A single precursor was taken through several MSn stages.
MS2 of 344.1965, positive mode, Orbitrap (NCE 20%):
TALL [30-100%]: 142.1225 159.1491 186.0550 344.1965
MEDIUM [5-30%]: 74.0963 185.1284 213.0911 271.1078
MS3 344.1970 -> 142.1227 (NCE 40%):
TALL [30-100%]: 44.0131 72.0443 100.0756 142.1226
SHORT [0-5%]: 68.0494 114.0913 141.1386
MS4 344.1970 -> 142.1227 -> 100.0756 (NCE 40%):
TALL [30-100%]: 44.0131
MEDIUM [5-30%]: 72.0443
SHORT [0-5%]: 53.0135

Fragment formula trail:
C19H26N3O3+ -(C11H10N2O2)-> C8H16NO+ -(C3H6)-> C5H10NO+
{"adduct": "[M+H]+", "formula": "C19H25N3O3", "name": "N,N-diethyl-4-[2-(1-oxo-1,2-dihydroisoquinolin-3-yl)acetamido]butanamide", "smiles": "CCN(CC)C(=O)CCCNC(=O)Cc1cc2ccccc2c(=O)[nH]1"}
